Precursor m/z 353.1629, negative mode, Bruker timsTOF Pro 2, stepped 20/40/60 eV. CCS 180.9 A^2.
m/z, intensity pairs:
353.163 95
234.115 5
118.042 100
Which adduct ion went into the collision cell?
[M-H]-
Assigned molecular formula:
C19H22N4O3
Q: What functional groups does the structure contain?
amide, methoxy, benzene ring, pyridine
Identify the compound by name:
3-(3,4-dimethoxyphenyl)-N-(1-{[1,2,4]triazolo[4,3-a]pyridin-3-yl}ethyl)propanamide
Compound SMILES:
c12ccccn1c(C(C)NC(=O)CCc1ccc(OC)c(OC)c1)nn2
